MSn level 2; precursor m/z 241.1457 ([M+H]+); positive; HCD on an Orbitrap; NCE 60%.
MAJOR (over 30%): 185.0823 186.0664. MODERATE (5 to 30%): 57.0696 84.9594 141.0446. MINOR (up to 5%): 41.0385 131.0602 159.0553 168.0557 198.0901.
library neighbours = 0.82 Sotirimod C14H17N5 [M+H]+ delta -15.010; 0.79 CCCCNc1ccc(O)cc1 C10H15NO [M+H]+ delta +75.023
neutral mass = 240.1375
formula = C14H16N4
precursor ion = C14H17N4+
diagnostic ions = 57.0696 = butyl cation
class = Organoheterocyclic compounds > Quinolines and derivatives > Imidazoquinolines
smiles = CC(C)Cn1cnc2c(N)nc3ccccc3c21
name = Imiquimod
